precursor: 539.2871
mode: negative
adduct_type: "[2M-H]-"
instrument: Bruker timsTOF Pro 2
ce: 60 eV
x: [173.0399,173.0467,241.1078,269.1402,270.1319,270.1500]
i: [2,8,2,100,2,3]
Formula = C15H18N4O
Name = 2-cyclopentyl-1-{3H-imidazo[4,5-b]pyridine-6-carbonyl}azetidine
Smiles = C1CC(C2CCCC2)N1C(=O)c1cnc2[nH]cnc2c1
